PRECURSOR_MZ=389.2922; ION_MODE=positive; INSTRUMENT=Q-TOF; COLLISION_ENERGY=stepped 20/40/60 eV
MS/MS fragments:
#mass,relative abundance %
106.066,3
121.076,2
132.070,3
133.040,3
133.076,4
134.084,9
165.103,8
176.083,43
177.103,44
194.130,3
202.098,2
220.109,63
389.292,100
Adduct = [M+H]+
Neutral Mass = 388.2838
Formula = C22H36N4O2
Fragments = 220.109 C11H14N3O2+, 177.103 C10H13N2O+, 176.083 C9H10N3O+
Rdbe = 7
Groups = urea, pyridine, morpholine
Smiles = CC1(C)CC(C)CC(CCNC(=O)NCc2ccc(N3CCOCC3)nc2)C1
